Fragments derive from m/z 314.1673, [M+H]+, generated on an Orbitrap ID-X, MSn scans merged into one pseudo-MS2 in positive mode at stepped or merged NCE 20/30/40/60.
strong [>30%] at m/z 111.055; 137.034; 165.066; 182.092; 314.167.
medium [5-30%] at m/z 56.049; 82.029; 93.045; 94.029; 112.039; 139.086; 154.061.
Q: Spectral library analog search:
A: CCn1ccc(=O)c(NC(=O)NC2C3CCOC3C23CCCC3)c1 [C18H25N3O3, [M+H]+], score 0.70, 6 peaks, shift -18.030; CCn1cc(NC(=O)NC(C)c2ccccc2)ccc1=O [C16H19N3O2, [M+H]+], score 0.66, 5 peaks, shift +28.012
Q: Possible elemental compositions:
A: C15H21F2N3O2 (-0.5 ppm), C9H23N5O7 (+0.9 ppm), C20H24ClN (+0.9 ppm), C10H27N5O2S2 (-1.9 ppm), C18H23N3S (-4.0 ppm); 15 CHNOPSFCl formulas within 5 ppm
Q: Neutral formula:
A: C15H21F2N3O2
Q: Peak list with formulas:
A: 182.092 C8H12N3O2+; 137.034 C6H5N2O2+; 111.055 C5H7N2O+
Q: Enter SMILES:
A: CCOc1cccc(NC(=O)NC2(C)CCC(F)(F)CC2)n1
